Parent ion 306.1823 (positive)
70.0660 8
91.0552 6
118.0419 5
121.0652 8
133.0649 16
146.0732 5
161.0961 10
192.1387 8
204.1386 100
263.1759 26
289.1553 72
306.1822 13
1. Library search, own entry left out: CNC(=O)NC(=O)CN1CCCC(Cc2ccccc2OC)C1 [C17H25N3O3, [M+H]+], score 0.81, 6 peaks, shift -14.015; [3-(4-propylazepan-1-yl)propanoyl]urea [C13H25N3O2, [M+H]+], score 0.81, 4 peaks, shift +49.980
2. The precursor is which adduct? [M+H]+
3. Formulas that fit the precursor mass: C16H23N3O3 (+3.5 ppm), C14H20FN7 (-4.6 ppm), C11H23F4N3O2 (+7.8 ppm), C16H26ClF2N (+9.3 ppm), C21H23NO (-9.6 ppm); 17 CHNOPSFCl formulas within 10 ppm
4. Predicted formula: C16H23N3O3
5. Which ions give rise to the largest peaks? 289.1553 C16H21N2O3+; 263.1759 C15H23N2O2+; 204.1386 C13H18NO+; 192.1387 C12H18NO+; 161.0961 C11H13O+; 133.0649 C9H9O+; 121.0652 C8H9O+; 70.0660 C4H8N+
6. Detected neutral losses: H3N (ammonia) to 289.1553; CHNO (isocyanic acid) to 263.1759
7. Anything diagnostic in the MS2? 91.0552 = benzyl/tropylium
8. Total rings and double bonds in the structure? 7
9. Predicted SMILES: COc1cccc(C2CCN(CCC(=O)NC(N)=O)CC2)c1
10. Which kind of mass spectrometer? Bruker timsTOF Pro 2
11. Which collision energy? 20/40/60 eV combined
12. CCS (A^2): 180.8
